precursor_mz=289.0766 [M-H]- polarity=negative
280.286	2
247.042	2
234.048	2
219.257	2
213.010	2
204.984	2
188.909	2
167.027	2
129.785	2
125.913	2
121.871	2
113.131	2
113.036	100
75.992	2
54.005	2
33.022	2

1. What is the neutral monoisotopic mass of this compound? 290.0837
2. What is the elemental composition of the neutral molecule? C13H14N4O2S
3. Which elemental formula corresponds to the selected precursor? C13H13N4O2S-
4. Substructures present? amide; urea; benzene ring
5. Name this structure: N-methyl-2-{[(3-phenyl-1,2-thiazol-5-yl)carbamoyl]amino}acetamide
6. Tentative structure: CNC(=O)CNC(=O)Nc1cc(-c2ccccc2)ns1
7. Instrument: Bruker timsTOF Pro 2
8. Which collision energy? 60 eV
9. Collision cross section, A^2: 180.5
